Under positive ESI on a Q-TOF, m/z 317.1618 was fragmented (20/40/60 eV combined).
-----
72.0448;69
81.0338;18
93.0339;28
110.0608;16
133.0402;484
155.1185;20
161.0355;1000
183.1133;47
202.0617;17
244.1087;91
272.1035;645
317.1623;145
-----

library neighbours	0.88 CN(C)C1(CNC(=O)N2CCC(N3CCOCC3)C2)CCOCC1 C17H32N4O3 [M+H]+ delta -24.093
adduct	[M+H]+
candidate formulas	C11H23F3N4OS (+0.2 ppm), C16H20N4O3 (+3.1 ppm), C11H20F4N4O2 (+7.2 ppm), C11H18F2N8O (-8.4 ppm); 35 CHNOPSFCl formulas within 10 ppm
formula	C16H20N4O3
fragments	272.1035 C14H14N3O3+, 244.1087 C13H14N3O2+, 161.0355 C8H5N2O2+, 133.0402 C7H5N2O+, 72.0448 C3H6NO+
smiles	CN(C)C(=O)N1CCC(c2nc(-c3ccc(O)cc3)no2)CC1
